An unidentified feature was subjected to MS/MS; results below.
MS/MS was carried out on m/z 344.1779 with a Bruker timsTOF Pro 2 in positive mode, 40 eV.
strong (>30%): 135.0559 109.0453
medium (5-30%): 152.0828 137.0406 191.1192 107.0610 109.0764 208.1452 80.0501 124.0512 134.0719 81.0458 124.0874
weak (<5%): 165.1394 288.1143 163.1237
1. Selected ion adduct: [M+H]+
2. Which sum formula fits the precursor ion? C19H23FN3O2+
3. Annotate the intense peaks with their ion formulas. 288.1143 C15H15FN3O2+, 137.0406 C8H6FO+, 135.0559 C7H7N2O+, 124.0874 C6H10N3+, 109.0764 C6H9N2+, 109.0453 C7H6F+
4. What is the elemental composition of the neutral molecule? C19H22FN3O2
5. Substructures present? amide, benzene ring, pyrazole, aryl fluoride
6. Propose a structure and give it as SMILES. C1CC1c1c(C(=O)NC2COc3cccc(F)c32)cnn1CC(C)C
7. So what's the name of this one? 5-cyclopropyl-N-(4-fluoro-2,3-dihydro-1-benzofuran-3-yl)-1-(2-methylpropyl)-1H-pyrazole-4-carboxamide
